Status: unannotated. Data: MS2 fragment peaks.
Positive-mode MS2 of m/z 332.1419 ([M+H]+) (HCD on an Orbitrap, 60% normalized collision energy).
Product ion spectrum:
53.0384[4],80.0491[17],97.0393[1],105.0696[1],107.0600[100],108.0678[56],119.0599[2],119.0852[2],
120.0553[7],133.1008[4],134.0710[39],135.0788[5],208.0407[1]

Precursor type [M+H]+; M(neutral) = 332.1419 - 1.0073 = 331.1346 Da.
29 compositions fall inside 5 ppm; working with C17H21N3O2S (-2.5 ppm; RDBE 9).
Peak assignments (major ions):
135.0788 C7H9N3+, loss of C10H13O2S
134.0710 C7H8N3+, loss of C10H14O2S
133.1008 C10H13+, loss of C7H9N3O2S
120.0553 C6H6N3+, loss of C11H16O2S
108.0678 C6H8N2+, loss of C11H14NO2S
107.0600 C6H7N2+, loss of C11H15NO2S
Cleavage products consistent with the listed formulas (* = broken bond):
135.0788 *N1CCc2ncncc2C1
134.0710 *N1CCc2ncncc2C1
133.1008 *c1c(C)c(C)cc(C)c1C
In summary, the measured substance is n1cnc2c(c1)CN(S(=O)(=O)c1c(C)c(C)cc(C)c1C)CC2, of composition C17H21N3O2S.
